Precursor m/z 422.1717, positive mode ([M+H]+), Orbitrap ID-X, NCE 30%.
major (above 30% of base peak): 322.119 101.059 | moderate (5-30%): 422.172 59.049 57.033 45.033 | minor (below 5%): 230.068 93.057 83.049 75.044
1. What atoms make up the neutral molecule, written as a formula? C23H23N3O5
2. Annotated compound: GPR84 antagonist 8
3. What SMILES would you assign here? O=c1nc(OCC2COCCO2)cc2n1CCc1cc(OCc3ccccn3)ccc1-2
